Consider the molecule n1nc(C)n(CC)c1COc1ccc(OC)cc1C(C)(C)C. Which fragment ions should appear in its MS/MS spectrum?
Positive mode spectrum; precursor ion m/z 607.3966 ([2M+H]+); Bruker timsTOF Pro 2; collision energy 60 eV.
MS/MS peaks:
Strong: 125.0948	248.1394 [C13H18N3O2+]	304.2007 [C17H26N3O2+]
Medium: 97.0646 [C6H9O+]	124.0870 [C6H10N3+]
Weak: 126.1054	230.1324	272.1767 [C16H22N3O+]
